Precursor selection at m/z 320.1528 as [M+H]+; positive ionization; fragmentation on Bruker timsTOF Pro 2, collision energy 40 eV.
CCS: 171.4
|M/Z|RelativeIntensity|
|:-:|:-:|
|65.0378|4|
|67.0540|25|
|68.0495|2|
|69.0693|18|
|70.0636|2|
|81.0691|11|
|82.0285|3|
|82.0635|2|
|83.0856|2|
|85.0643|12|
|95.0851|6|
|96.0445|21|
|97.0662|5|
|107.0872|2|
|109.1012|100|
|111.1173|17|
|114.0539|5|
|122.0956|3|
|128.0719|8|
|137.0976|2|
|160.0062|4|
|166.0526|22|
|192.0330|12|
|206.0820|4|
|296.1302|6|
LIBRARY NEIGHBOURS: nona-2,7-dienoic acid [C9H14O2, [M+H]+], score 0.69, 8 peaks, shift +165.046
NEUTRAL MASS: 319.1453
CANDIDATE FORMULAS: C10H21F4N5S (+0.5 ppm), C14H25NO5S (+0.6 ppm), C13H26N3O2PS (-8.8 ppm); 34 CHNOPSFCl formulas within 10 ppm
FORMULA: C14H25NO5S
RDBE: 3
SMILES: N(C(=O)C1CC(C)(C)OC1(C)C)C1CS(=O)(=O)CC1OC
